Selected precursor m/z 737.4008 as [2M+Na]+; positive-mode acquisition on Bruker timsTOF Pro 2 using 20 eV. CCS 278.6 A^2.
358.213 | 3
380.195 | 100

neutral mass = 357.2052
formula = C20H27N3O3
